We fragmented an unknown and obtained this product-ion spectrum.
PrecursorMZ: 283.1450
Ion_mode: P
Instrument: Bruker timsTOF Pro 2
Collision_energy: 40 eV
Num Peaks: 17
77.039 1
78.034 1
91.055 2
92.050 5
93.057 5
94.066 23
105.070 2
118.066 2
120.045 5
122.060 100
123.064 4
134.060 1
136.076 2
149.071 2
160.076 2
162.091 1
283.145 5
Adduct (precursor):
[M+H]+
Which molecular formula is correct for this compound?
C17H18N2O2
What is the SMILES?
Cc1ccc(C(=O)N2CCOC(c3ccccc3)C2)cn1
Record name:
4-(6-methylpyridine-3-carbonyl)-2-phenylmorpholine
